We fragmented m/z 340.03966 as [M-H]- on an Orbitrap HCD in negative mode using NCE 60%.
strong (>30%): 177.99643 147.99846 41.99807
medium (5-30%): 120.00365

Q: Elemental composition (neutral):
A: C16H11N3O4S
Q: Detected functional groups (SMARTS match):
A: amide; nitro; benzene ring; thiophene
Q: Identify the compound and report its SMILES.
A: NC(=O)c1ccc(NC(=O)c2cc3cc([N+](=O)[O-])ccc3s2)cc1
